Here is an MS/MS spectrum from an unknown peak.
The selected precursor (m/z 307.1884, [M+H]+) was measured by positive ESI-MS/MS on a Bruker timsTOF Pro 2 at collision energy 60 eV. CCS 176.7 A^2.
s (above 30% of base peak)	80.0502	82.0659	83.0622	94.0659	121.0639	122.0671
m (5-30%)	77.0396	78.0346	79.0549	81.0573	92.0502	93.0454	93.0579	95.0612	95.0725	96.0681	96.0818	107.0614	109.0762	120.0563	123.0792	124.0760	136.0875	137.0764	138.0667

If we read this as [M+H]+, the neutral should be 307.1884 - 1.0073 = 306.1811 Da.
Elemental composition C14H22N6O2 (+2.3 ppm, RDBE 7), picked from 19 formulas within 10 ppm.
Here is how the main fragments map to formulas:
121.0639 C8H9O+, loss of C6H14N6O
94.0659 C6H8N+, loss of C8H15N5O2
83.0622 C4H7N2+, loss of C10H16N4O2
82.0659 C5H8N+, loss of C9H15N5O2
80.0502 C5H6N+, loss of C9H17N5O2
All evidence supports C14H22N6O2 with the connectivity c12nnnn1C(C)C(C(=O)NCC1CCCOC1)=C(C)N2C.
